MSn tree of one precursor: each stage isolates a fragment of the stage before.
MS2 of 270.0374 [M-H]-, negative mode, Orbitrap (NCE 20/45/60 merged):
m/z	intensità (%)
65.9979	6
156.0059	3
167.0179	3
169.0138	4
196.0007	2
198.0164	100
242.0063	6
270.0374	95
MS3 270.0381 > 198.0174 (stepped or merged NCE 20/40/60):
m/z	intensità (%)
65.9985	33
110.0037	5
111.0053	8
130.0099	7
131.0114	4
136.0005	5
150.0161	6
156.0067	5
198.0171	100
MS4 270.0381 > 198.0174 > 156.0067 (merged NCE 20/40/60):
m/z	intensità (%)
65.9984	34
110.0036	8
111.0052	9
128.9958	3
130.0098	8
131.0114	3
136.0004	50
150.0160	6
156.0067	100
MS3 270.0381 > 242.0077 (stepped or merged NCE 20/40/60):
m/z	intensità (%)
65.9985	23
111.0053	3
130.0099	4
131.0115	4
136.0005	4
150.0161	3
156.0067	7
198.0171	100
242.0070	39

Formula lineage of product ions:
C12H7F3NO3- -(C3H4O2)-> C9H3F3NO- -(C2H2O)-> C7HF3N-
C12H7F3NO3- -(C2H4)-> C10H3F3NO3-
Formula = C12H8F3NO3
Smiles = CCOC(=O)c1c[nH]c2c(F)c(F)c(F)cc2c1=O
